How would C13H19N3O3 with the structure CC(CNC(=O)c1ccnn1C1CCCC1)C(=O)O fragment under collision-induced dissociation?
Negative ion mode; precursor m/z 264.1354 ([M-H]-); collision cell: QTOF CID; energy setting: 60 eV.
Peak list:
- big peaks: 67.0301 [C3H3N2-],106.0663 [C7H8N-],108.0811,110.0370 [C4H4N3O-]
- small peaks: 172.0789
CCS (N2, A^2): 167.8
